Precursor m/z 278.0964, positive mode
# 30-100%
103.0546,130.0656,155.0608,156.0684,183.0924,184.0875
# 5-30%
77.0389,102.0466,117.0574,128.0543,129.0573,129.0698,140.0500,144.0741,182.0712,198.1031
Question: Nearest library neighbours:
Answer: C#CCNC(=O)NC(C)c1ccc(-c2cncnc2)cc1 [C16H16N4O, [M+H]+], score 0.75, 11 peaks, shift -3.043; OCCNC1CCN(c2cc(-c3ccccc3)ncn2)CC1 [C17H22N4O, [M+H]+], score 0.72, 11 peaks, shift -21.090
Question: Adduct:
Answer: [M+H]+
Question: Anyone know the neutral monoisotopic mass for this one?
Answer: 277.0885
Question: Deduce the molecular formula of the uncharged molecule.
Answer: C13H15N3O2S
Question: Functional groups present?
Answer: sulfonamide; benzene ring; pyrimidine
Question: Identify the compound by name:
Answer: N-{1-[4-(pyrimidin-5-yl)phenyl]ethyl}methanesulfonamide
Question: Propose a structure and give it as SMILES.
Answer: c1(-c2ccc(C(C)NS(C)(=O)=O)cc2)cncnc1
Question: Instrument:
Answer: Bruker timsTOF Pro 2
Question: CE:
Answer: 60 eV
Question: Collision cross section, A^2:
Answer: 172.6
